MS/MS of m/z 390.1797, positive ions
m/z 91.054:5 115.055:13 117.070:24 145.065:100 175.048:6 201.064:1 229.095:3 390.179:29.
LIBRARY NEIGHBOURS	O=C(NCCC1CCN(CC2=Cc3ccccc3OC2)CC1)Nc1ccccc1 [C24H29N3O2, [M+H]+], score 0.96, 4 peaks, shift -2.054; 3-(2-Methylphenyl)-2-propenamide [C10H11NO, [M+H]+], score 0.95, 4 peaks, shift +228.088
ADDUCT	[M+H]+
FORMULA	C21H22F3N3O
DIAGNOSTIC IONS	91.054 = benzyl/tropylium
GROUPS	amide, benzene ring, pyridine, piperidine, trifluoromethyl
SMILES	c1cc(C(F)(F)F)cnc1N1CCC(NC(=O)c2ccc3c(c2)CCC3)CC1
NAME	N-{1-[5-(trifluoromethyl)pyridin-2-yl]piperidin-4-yl}-2,3-dihydro-1H-indene-5-carboxamide
INSTRUMENT	Bruker timsTOF Pro 2
COLLISION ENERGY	20/40/60 eV combined
CCS	196.1
